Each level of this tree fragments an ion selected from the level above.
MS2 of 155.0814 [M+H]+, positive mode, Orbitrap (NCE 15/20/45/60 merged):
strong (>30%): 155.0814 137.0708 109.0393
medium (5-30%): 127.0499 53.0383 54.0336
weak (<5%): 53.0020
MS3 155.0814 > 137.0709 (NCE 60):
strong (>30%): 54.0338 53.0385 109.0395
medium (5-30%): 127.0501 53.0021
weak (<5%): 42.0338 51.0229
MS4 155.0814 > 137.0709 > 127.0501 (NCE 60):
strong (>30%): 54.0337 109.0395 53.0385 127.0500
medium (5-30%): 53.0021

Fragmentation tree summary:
C7H11N2O2+ -(H2O)-> C7H9N2O+
formula	C7H10N2O2
smiles	CCn1nc(C(=O)O)cc1C
